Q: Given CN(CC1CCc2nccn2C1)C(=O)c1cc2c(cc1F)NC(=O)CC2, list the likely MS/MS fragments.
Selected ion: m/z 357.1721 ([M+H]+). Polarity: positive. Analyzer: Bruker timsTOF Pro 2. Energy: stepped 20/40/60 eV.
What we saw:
{119.0612;31,135.0924;216,136.0563;95,150.0360;62,164.0515;119,166.1346;48,192.0461;988,357.1728;999}
